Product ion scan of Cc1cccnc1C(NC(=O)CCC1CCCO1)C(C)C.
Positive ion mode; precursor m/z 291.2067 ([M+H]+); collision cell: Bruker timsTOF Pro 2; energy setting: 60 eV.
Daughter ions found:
- high [>30%]: 148.1128, 132.0813, 118.0655, 107.0730, 106.0654
- mid [5-30%]: 120.0811, 117.0578, 92.0496, 91.0543, 85.0285, 81.0699, 81.0333, 79.0543, 77.0387
- low [<5%]: 131.0733, 65.0385
Collision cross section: 167.8
